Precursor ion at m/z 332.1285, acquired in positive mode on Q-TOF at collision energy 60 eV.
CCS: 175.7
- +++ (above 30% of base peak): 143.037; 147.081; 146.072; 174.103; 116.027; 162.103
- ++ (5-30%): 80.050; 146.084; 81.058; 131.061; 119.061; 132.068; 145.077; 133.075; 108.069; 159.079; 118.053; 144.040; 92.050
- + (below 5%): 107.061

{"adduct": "[M+H]+", "formula": "C16H18ClN5O", "rdbe": "10", "smiles": "Cc1nn(CC(=O)N(C)c2nc3ccccc3n2C)c(C)c1Cl"}
